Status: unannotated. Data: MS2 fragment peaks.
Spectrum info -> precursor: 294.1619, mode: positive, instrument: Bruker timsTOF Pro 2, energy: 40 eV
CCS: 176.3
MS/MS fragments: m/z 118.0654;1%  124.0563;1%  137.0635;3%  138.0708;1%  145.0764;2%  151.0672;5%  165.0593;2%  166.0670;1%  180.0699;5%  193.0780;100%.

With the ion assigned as [M+H]+, the free molecule has mass 294.1619 - 1.0073 = 293.1546.
Taking C15H20FN3O2 from the 14 candidates at 10 ppm (+2.3 ppm error, RDBE 7).
Fragment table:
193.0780 C10H10FN2O+, loss of C5H11NO
180.0699 C9H9FN2O+, loss of C6H12NO
151.0672 C8H8FN2+, loss of C7H13NO2
Which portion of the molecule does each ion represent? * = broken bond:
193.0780 *CNc1cc2c(cc1F)NC(=O)CC2
180.0699 *Nc1cc2c(cc1F)NC(=O)CC2
Formula C15H20FN3O2 - structure CCC(C)NC(=O)CNc1cc2c(cc1F)NC(=O)CC2.
